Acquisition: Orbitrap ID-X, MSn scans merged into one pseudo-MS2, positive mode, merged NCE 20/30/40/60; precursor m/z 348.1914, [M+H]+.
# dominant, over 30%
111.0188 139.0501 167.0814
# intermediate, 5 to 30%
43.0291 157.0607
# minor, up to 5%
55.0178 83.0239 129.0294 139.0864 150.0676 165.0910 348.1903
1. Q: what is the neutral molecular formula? C18H25N3O4
2. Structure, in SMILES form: CCOc1nn(CC)cc1C(=O)NCCc1ccc(OC)c(OC)c1
